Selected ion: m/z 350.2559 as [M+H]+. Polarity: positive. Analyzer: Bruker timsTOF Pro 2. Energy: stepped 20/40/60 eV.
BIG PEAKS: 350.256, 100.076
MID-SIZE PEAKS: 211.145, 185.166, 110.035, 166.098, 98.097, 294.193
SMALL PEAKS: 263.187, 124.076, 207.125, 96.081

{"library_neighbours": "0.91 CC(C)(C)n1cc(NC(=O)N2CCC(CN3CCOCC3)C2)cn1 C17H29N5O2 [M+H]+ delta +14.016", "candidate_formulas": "C18H31N5O2 (+2.4 ppm), C17H36ClN3O2 (-2.8 ppm), C17H35NO6 (+6.3 ppm); 11 CHNOPSFCl formulas within 10 ppm", "formula": "C18H31N5O2", "precursor_ion": "C18H32N5O2+", "fragments": "211.145 C11H19N2O2+; 185.166 C10H21N2O+; 100.076 C5H10NO+", "smiles": "CC(C)(C)n1cc(NC(=O)N2CCCC(CN3CCOCC3)C2)cn1"}
